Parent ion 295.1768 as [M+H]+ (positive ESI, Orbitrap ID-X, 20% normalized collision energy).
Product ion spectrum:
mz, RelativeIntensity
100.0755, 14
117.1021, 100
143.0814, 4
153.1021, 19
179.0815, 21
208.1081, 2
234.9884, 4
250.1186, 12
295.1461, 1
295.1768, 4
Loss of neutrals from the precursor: C2H7N (dimethylamine or ethylamine) to 250.1186. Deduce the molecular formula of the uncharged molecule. C14H22N4O3. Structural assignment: CN(C)C(=O)CCNC(=O)Nc1noc2c1CCCCC2.
